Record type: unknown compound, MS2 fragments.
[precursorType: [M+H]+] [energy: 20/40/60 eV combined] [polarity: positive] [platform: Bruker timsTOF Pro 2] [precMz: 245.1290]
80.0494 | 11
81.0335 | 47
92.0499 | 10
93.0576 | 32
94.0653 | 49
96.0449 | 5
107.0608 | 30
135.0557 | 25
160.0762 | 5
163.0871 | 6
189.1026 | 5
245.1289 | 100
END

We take [M+H]+, so the intact neutral weighs 245.1290 - 1.0073 = 244.1217 Da.
Against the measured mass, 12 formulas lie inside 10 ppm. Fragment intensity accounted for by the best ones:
C14H16N2O2 +2.2 ppm, 100%
C11H17FN2O3 -2.4 ppm, 82%
C7H13FN8O +8.6 ppm, 100%
Candidate C14H16N2O2 preferred (+2.2 ppm, RDBE 8); candidates such as C7H13FN8O achieve the same coverage only with more heteroatom kinds.
Annotated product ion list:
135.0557 C7H7N2O+, loss of C7H10O
107.0608 C6H7N2+, loss of C8H10O2
94.0653 C6H8N+, loss of C8H9NO2
93.0576 C6H7N+, loss of C8H10NO2
81.0335 C5H5O+, loss of C9H12N2O
Which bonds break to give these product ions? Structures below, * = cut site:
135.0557 *C(=O)N(*)Cc1cccnc1
107.0608 *N(*)Cc1cccnc1
94.0653 *Cc1cccnc1
93.0576 *Cc1cccnc1
All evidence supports C14H16N2O2 with the connectivity CCC(=O)N(Cc1cccnc1)Cc1ccco1.
